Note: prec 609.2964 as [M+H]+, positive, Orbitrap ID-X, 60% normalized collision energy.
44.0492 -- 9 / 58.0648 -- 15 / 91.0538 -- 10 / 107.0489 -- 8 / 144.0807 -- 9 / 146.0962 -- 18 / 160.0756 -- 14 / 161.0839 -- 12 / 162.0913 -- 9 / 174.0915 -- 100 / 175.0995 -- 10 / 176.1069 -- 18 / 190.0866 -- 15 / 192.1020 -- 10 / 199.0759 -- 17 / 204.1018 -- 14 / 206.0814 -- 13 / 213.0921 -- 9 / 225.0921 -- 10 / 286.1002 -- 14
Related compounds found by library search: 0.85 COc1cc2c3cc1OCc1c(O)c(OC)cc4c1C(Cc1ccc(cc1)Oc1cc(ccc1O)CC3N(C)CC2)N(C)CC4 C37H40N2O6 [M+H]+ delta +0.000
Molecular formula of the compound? C37H40N2O6
Note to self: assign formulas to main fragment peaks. 91.0538 C7H7+, 58.0648 C3H8N+, 44.0492 C2H6N+
Likely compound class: Lignans, neolignans and related compounds
Structure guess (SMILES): COc1cc2c3cc1Oc1c(OC)c(OC)cc4c1C(Cc1ccc(O)c(c1)Oc1ccc(cc1)CC3N(C)CC2)N(C)CC4
Can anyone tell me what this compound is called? Berbamine
